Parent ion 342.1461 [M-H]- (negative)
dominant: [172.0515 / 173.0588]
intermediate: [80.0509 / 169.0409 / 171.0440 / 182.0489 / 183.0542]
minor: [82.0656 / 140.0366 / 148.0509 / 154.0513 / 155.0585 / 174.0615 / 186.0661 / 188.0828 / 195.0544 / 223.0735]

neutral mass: 343.1532
candidate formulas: C18H21N3O4 (+0.5 ppm), C15H25ClF3NO2 (+2.3 ppm), C17H24F2NO2P (+6.1 ppm); 51 CHNOPSFCl formulas within 10 ppm
formula: C18H21N3O4
groups: carboxylic acid; amide; methoxy; benzene ring; pyrrolidine; pyrazole
smiles: COCC1(C(=O)O)CCCN1C(=O)c1cnn(C)c1-c1ccccc1
instrument: Bruker timsTOF Pro 2
collision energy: 60 eV
ccs: 181.3
